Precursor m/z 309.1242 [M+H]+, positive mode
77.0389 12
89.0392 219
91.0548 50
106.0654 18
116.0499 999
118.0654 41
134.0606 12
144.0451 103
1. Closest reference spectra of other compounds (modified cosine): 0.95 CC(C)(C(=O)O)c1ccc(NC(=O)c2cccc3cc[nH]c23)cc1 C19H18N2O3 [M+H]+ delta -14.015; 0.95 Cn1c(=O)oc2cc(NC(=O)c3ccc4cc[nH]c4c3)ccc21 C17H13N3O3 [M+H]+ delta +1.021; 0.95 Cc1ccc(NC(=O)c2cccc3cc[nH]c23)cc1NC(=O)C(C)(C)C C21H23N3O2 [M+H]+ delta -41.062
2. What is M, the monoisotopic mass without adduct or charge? 308.1161
3. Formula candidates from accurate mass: C13H19F3N2OS (-0.3 ppm), C18H16N2O3 (+2.7 ppm), C15H20N2O3S (-8.2 ppm), C15H17F5O (-9.8 ppm); 44 CHNOPSFCl formulas within 10 ppm
4. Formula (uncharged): C18H16N2O3
5. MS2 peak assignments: 144.0451 C9H6NO+, 116.0499 C8H6N+, 89.0392 C7H5+
6. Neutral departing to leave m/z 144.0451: C9H11NO2
7. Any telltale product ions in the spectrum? 91.0548 = benzyl/tropylium
8. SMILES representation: O=C(O)CCc1ccc(NC(=O)c2cccc3cc[nH]c23)cc1
9. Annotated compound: 3-[4-(1H-indole-7-amido)phenyl]propanoic acid
10. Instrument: Bruker timsTOF Pro 2
11. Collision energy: 60 eV
12. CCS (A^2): 178.0
